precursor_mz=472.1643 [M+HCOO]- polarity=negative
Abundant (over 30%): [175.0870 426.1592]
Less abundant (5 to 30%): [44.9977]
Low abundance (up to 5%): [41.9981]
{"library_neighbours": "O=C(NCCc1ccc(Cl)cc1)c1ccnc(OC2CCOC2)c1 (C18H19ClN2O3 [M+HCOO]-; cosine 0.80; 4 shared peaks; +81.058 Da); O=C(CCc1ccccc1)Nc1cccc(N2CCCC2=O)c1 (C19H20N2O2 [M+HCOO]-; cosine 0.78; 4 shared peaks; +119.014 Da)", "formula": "C23H26ClN3O3", "fragments": "426.1592 C23H25ClN3O3-, 175.0870 C10H11N2O-, 41.9981 CNO-", "neutral_losses": "CH2O2 (formic acid from the adduct) to 426.1592", "rdbe": "12", "smiles": "O=C1NCCN(C(=O)NCC2(c3cccc(Cl)c3)CCOCC2)C1c1ccccc1", "instrument": "Orbitrap ID-X", "collision_energy": "NCE 15%"}
